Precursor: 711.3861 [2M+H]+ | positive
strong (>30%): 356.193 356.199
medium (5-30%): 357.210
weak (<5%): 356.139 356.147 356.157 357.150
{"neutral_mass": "355.1896", "formula": "C20H25N3O3", "fragments": "356.199 C20H26N3O3+", "instrument": "Bruker timsTOF Pro 2", "collision_energy": "20 eV", "ccs": "255.6"}
